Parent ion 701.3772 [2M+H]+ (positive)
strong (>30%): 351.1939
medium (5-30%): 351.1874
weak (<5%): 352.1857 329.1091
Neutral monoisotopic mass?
350.1855
What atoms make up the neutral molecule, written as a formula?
C19H22N6O
Formula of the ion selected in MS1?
C38H45N12O2+
Which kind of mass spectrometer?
Bruker timsTOF Pro 2
Collision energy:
20 eV
CCS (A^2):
254.0
